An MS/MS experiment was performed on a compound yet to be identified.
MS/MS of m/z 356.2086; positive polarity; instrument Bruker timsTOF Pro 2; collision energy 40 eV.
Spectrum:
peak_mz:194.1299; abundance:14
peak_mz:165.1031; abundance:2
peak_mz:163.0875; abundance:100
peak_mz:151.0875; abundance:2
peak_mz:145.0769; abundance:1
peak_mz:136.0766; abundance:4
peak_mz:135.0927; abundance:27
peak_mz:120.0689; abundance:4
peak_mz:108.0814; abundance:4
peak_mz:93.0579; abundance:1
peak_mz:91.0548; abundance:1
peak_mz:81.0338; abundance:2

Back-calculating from [M+H]+, 356.2086 - 1.0073 yields a neutral mass of 355.2013 Da.
At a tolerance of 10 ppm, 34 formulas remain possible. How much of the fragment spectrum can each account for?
C19H25N5O2 +1.4 ppm, 100%
C14H26ClN9 +3.8 ppm, 100%
C17H24F3N5 +8.3 ppm, 100%
Coverage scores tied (C19H25N5O2, C14H26ClN9); formula set to C19H25N5O2 (+1.4 ppm, RDBE 10).
Proposed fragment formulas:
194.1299 C10H16N3O+, loss of C9H10N2O
163.0875 C9H11N2O+, loss of C10H15N3O
136.0766 C8H10NO+, loss of C11H16N4O
135.0927 C8H11N2+, loss of C11H15N3O2
120.0689 C7H8N2+, loss of C12H18N3O2
108.0814 C7H10N+, loss of C12H16N4O2
Fragmentation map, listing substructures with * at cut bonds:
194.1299 *N1CC2CCCC2(c2nnc(C)o2)C1
163.0875 *C(=O)c1c(CC)ncnc1CC
136.0766 *C(=O)N1CC2CCCC2(*)C1
135.0927 *c1c(CC)ncnc1CC
In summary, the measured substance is CCc1ncnc(CC)c1C(=O)N1CC2CCCC2(c2nnc(C)o2)C1, of composition C19H25N5O2.
